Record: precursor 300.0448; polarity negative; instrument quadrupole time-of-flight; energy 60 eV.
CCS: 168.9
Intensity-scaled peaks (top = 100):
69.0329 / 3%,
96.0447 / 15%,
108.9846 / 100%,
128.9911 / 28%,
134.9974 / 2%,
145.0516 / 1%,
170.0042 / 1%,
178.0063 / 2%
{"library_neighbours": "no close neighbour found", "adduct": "[M-H]-", "formula": "C13H13ClFNO4", "precursor_ion": "C13H12ClFNO4-", "smiles": "O=C(c1ccc(Cl)cc1F)N1CCC(O)(C(=O)O)CC1"}
